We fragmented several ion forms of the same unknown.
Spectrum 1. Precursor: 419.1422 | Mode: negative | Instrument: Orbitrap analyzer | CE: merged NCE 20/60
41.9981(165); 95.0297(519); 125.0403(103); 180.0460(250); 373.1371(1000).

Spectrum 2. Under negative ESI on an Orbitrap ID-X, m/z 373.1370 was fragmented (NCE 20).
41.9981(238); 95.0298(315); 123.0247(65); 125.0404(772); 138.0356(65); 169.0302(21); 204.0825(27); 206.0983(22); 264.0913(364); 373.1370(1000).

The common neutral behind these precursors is 374.1440 from 419.1422 as [M+HCOO]-; 374.1443 from 373.1370 as [M-H]-.
1. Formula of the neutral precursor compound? C20H20F2N2O3
2. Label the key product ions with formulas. from the [M-H]- precursor, 264.0913 C13H13FN2O3-, 138.0356 C7H5FNO-, 125.0404 C7H6FO-, 95.0298 C6H4F-, 41.9981 CNO-
3. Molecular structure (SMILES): O=C(NOCc1ccc(F)cc1)C1CCCN(C(=O)c2ccc(F)cc2)C1
